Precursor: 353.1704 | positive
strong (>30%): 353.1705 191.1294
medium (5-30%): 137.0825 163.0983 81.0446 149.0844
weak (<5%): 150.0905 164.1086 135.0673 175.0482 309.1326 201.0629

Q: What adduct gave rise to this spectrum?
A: [M+H]+
Q: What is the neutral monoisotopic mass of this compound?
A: 352.1623
Q: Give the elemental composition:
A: C16H19F3N6
Q: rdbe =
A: 9
Q: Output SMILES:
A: c1nc(NC)cc(N2CCCC2CNc2cccc(C(F)(F)F)n2)n1
Q: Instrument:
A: Bruker timsTOF Pro 2
Q: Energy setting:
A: 20/40/60 eV combined
Q: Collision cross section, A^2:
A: 174.7
